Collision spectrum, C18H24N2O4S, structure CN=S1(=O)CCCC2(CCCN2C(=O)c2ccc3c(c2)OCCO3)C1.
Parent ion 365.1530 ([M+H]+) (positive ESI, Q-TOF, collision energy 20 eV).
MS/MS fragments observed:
163.0394:8[C9H7O3+] 217.1107:7[C13H15NO2+] 244.0976:12[C14H14NO3+] 245.1053:15 286.1445:58[C17H20NO3+] 334.1113:2[C17H20NO4S+] 335.1193:4[C17H21NO4S+] 365.1539:100[C18H25N2O4S+]
